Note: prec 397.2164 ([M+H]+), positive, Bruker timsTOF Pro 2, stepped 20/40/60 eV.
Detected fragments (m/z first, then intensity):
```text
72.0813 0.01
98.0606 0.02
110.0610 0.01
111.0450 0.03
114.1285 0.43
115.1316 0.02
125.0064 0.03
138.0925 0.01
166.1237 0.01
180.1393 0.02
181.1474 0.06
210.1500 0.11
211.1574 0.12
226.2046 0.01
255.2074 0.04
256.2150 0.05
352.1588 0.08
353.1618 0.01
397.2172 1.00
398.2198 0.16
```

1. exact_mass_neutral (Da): 396.2083
2. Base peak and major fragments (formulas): 211.1574 C12H21NO2+, 210.1500 C12H20NO2+, 114.1285 C7H16N+
3. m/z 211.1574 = C12H21NO2+
4. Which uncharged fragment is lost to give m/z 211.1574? C8H12NO2S
5. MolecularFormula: C20H32N2O4S
6. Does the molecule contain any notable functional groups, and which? amide, tertiary amine, benzene ring
7. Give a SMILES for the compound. CC(C)CC(CNC(=O)C1(S(=O)(=O)c2ccccc2)CCOCC1)N(C)C
8. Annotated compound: 4-(benzenesulfonyl)-N-[2-(dimethylamino)-4-methylpentyl]oxane-4-carboxamide
